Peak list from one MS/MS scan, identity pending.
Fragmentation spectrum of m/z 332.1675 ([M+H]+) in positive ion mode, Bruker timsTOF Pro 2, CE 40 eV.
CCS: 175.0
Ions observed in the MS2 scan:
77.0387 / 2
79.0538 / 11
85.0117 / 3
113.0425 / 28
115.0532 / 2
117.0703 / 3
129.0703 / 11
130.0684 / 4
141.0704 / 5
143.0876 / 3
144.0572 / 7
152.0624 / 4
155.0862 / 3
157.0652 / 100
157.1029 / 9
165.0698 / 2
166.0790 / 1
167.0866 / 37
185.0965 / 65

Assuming [M+H]+, subtracting the adduct gives 332.1675 - 1.0073 = 331.1602 Da for the neutral.
Taking C19H25NO2S from the 38 candidates at 10 ppm (-1.1 ppm error, RDBE 8).
Interpreting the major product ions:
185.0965 C13H13O+, loss of C6H13NOS
167.0866 C13H11+, loss of C6H15NO2S
157.1029 C12H13+, loss of C7H13NO2S
157.0652 C11H9O+, loss of C8H17NOS
129.0703 C10H9+, loss of C9H17NO2S
113.0425 C6H9S+, loss of C13H17NO2
79.0538 C6H7+, loss of C13H19NO2S
What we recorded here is N-[(4-hydroxythian-4-yl)methyl]-3',4'-dihydro-2'H-spiro[cyclopropane-1,1'-naphthalene]-3-carboxamide, with formula C19H25NO2S and SMILES O=C(NCC1(O)CCSCC1)C1CC12CCCc1ccccc12.
